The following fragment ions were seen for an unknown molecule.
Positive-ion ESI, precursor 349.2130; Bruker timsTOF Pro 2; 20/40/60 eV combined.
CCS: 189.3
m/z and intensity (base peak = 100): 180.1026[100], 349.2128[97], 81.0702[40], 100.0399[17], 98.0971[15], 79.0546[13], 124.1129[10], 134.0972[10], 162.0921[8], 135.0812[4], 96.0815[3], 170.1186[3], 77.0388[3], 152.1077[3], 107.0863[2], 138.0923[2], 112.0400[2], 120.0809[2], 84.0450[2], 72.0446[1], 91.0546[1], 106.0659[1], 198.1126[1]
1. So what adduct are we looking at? [M+H]+
2. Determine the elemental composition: C19H28N2O4
3. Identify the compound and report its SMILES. CC(C)(C)c1cnc(CCC(=O)N2C(C(=O)O)CC3CCCCC32)o1
